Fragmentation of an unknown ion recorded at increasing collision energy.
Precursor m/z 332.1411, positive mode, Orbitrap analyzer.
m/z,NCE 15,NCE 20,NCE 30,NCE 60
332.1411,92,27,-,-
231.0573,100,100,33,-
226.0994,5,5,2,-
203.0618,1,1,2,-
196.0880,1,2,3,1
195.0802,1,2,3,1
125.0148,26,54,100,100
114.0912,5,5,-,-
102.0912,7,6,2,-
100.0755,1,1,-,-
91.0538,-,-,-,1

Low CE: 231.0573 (C14H12ClO+) most intense. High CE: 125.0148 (C7H6Cl+) most intense.
Question: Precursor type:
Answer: [M+H]+
Question: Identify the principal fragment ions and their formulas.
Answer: 231.0573 C14H12ClO+; 125.0148 C7H6Cl+
Question: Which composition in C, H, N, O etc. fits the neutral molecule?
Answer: C19H22ClNO2
Question: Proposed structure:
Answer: c1cc(Cl)ccc1COc1ccccc1CNCC1CCCO1
